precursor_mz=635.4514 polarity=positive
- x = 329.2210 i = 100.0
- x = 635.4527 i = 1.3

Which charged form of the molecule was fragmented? [2M+Na]+
Which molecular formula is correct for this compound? C18H30N2O2
Formula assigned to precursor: C36H60N4NaO4+
MS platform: Bruker timsTOF Pro 2
Energy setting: 20 eV
CCS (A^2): 263.5
